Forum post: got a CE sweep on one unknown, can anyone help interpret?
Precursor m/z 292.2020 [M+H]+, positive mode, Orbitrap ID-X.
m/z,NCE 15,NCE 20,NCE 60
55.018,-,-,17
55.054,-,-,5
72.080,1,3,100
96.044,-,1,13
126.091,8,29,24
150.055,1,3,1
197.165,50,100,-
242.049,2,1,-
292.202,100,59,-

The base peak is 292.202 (C16H26N3O2+) when the collision energy is low and 72.080 (C4H10N+) when it is high.
1. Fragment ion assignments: 197.165 C11H21N2O+, 126.091 C7H12NO+, 96.044 C5H6NO+, 72.080 C4H10N+, 55.018 C3H3O+
2. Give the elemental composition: C16H25N3O2
3. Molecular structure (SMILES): CC(C)(CNC(=O)CCn1ccccc1=O)N1CCCC1
